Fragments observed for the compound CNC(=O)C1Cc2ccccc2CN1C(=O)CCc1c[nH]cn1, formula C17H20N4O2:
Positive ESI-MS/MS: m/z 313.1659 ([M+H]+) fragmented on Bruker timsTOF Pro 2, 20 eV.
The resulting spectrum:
81.045 (28)[C4H5N2+] 109.077 (92)[C6H9N2+] 123.056 (858)[C6H7N2O+] 125.071 (45)[C6H9N2O+] 132.081 (999)[C9H10N+] 191.118 (714)[C11H15N2O+] 254.129 (42)[C15H16N3O+] 282.124 (888)[C16H16N3O2+] 313.166 (236)[C17H21N4O2+]
